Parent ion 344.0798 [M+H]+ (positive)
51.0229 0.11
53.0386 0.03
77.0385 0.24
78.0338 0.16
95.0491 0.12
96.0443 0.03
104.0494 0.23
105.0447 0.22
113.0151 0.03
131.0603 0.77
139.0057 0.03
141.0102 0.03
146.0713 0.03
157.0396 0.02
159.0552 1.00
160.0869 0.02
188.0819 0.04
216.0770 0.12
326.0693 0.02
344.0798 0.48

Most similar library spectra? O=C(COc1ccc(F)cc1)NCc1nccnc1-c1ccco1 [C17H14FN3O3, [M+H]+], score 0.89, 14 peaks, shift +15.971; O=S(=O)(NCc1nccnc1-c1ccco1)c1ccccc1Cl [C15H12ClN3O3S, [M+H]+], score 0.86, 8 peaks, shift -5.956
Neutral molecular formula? C17H14ClN3O3
Suggested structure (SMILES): c1(-c2nccnc2CNC(=O)COc2ccc(Cl)cc2)ccoc1
Which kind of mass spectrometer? Orbitrap ID-X, MSn scans merged into one pseudo-MS2
Which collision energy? merged NCE 20/30/40/60
